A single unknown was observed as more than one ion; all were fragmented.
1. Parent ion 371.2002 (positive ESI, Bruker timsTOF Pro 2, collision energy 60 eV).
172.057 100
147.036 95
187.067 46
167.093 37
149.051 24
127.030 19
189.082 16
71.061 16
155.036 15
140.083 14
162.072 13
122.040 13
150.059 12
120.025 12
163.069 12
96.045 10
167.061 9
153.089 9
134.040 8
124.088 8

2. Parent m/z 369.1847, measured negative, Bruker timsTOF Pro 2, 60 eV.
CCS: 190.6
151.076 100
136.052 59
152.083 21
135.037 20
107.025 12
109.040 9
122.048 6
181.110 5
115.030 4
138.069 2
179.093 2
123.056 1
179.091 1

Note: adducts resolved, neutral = 370.1929 from 371.2002 as [M+H]+; 370.1920 from 369.1847 as [M-H]-.
Q: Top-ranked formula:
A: C19H23FN6O
Q: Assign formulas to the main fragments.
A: from the [M-H]- precursor, 152.083 C7H10N3O-; 136.052 C6H6N3O-; 135.037 C7H4FN2-; 109.040 C5H5N2O-; 107.025 C5H3N2O-
Q: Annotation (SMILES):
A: CN(C)c1nc(CN(C)C2CCN(c3cccc(F)c3C#N)C2)cc(=O)[nH]1
